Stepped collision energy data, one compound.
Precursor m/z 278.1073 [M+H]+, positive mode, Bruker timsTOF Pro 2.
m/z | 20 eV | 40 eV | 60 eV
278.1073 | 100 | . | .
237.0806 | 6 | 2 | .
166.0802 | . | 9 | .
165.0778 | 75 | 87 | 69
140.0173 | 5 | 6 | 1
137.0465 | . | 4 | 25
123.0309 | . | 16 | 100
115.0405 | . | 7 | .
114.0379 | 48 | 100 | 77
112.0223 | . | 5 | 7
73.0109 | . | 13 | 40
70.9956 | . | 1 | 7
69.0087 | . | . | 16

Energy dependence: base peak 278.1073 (C12H16N5OS+) at low CE -> 123.0309 (C4H3N4O+) at high CE.
{"fragments": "165.0778 C7H9N4O+; 137.0465 C5H5N4O+; 123.0309 C4H3N4O+; 114.0379 C5H8NS+", "formula": "C12H15N5OS", "smiles": "Cc1nc(C)c(C(=O)Nc2nnc3n2CCCC3)s1"}
